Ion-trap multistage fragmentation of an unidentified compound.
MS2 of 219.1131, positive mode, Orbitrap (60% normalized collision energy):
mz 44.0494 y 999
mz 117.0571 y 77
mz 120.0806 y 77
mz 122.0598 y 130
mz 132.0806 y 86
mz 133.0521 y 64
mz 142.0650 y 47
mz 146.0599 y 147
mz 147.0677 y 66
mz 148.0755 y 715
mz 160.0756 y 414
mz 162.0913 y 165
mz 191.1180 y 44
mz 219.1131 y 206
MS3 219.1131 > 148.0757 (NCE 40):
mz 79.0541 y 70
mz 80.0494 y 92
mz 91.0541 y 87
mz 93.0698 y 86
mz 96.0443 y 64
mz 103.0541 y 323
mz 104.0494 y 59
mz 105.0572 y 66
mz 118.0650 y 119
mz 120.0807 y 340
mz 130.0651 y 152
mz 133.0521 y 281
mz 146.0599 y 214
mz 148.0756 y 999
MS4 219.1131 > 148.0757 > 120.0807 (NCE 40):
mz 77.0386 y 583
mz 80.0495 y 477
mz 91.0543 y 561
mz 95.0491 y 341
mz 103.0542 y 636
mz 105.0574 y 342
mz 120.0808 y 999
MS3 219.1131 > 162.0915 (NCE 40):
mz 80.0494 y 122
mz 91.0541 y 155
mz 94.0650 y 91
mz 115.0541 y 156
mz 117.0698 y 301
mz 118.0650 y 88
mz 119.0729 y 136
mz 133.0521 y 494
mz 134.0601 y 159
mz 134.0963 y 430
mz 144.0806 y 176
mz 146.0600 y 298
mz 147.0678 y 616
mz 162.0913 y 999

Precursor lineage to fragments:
C12H15N2O2+ -(C3H5NO)-> C9H10NO+ -(CO)-> C8H10N+
C12H15N2O2+ -(C2H3NO)-> C10H12NO+
Adduct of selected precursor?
[M+H]+
What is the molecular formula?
C12H14N2O2
Record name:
N-Formylcytisine
Predicted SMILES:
c1(=O)cccc2n1CC1CC2CN(C=O)C1
